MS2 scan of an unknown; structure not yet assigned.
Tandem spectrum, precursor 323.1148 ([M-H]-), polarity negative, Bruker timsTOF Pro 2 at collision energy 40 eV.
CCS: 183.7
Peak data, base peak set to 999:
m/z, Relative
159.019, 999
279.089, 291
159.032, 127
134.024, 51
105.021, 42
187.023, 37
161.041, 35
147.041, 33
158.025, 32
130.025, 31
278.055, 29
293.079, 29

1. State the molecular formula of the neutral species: C17H16N4O3
2. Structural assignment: COc1cc(C#N)ccc1OCc1cc(-c2cnn(C)c2C)no1
